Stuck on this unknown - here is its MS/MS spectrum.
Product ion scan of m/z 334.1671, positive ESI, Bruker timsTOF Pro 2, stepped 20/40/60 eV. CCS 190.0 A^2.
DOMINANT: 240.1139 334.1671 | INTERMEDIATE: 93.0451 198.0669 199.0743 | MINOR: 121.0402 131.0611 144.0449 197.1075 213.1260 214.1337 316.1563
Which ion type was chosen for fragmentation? [M+H]+
Assign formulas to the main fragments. 240.1139 C14H14N3O+, 198.0669 C11H8N3O+, 93.0451 C5H5N2+
Elemental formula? C19H19N5O
Total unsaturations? 13
Elucidated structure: Cc1cnc(C(=O)Nc2cccc(-c3cn4c(n3)CCCC4)c2)cn1
Name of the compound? N-(3-{5H,6H,7H,8H-imidazo[1,2-a]pyridin-2-yl}phenyl)-5-methylpyrazine-2-carboxamide
